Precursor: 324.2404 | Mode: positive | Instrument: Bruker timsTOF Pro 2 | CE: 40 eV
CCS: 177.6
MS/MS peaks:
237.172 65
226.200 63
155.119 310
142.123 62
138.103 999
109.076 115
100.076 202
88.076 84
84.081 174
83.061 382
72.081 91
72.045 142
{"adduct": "[M+H]+", "formula": "C16H29N5O2", "smiles": "N1(C(C)(C)CNC(=O)CNCCn2cc(C)cn2)CCOCC1", "name": "2-{[2-(4-methyl-1H-pyrazol-1-yl)ethyl]amino}-N-[2-methyl-2-(morpholin-4-yl)propyl]acetamide"}
